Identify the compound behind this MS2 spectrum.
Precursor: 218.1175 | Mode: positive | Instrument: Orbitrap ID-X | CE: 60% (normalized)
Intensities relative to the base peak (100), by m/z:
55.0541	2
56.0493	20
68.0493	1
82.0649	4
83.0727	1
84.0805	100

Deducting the [M+H]+ adduct from the precursor gives 218.1175 - 1.0073 = 217.1102 Da.
Of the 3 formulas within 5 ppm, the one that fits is C13H15NO2 (-0.3 ppm, RDBE 7).
Assign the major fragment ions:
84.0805 C5H10N+, loss of C8H6O2; tetrahydropyridinium (piperidine type)
82.0649 C5H8N+, loss of C8H8O2
56.0493 C3H6N+, loss of C10H10O2
With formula C13H15NO2, the structure that explains the spectrum is O=C1C=C2C=CC3CC2(O1)C1CCCCN31.
NP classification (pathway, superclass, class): Alkaloids > Lysine alkaloids > Quinolizidine alkaloids
Which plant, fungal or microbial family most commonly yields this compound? Phyllanthaceae
